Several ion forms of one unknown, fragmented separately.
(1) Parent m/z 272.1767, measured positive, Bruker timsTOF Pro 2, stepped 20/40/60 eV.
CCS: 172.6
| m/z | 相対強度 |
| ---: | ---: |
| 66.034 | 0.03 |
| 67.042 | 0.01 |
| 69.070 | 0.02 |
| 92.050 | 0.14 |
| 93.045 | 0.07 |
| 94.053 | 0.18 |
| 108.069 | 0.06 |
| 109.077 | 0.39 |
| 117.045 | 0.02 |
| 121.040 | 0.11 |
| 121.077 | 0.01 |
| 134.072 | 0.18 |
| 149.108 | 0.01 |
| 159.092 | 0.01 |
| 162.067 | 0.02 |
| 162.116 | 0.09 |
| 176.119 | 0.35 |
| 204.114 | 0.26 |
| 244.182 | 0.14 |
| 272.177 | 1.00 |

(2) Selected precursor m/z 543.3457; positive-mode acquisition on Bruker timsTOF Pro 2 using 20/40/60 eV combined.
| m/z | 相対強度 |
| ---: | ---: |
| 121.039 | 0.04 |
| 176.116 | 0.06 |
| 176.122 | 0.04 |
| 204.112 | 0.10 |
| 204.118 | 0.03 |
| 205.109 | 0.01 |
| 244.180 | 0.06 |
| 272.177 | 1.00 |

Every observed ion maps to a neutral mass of 271.1694 from 272.1767 as [M+H]+, 271.1692 from 543.3457 as [2M+H]+.
- Elemental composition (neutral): C16H21N3O
- Can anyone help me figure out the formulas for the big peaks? from the [2M+H]+ precursor, 272.177 C16H22N3O+, 244.180 C15H22N3+, 204.112 C11H14N3O+, 176.116 C10H14N3+, 121.039 C6H5N2O+
- Predicted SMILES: O=C(c1ccnc(NC2CCCC2)c1)N1CC2CC1C2
